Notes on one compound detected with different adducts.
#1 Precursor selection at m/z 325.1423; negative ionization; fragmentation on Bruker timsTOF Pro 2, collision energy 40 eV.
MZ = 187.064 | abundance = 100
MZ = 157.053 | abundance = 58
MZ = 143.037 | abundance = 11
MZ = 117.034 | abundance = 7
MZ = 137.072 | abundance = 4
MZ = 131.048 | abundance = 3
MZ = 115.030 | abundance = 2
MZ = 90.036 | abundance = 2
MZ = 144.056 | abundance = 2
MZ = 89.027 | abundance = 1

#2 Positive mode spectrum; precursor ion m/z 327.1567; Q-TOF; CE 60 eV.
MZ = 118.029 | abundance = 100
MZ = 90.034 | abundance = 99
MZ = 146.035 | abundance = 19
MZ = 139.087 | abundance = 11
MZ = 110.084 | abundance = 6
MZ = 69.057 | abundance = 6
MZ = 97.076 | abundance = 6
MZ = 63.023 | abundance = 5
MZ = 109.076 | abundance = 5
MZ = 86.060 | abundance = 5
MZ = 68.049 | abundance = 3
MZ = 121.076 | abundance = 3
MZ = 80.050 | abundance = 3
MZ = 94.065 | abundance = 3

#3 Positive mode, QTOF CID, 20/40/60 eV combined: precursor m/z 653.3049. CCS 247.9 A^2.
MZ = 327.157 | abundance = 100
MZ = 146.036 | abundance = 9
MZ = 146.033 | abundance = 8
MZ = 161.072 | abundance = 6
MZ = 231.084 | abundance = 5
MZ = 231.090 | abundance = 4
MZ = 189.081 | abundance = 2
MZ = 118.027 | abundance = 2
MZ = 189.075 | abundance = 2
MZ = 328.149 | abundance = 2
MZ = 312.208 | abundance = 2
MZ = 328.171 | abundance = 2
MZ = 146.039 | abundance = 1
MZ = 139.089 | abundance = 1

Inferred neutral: 326.1496 from 325.1423 as [M-H]-, 326.1494 from 327.1567 as [M+H]+, 326.1488 from 653.3049 as [2M+H]+
Question: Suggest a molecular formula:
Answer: C16H18N6O2
Question: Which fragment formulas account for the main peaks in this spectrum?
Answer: from the [M+H]+ precursor, 146.035 C7H4N3O+, 139.087 C7H11N2O+, 118.029 C7H4NO+, 110.084 C6H10N2+, 90.034 C6H4N+
Question: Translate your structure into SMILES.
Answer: Cc1n[nH]c(C)c1C1COCCN1C(=O)c1ccc2[nH]nnc2c1
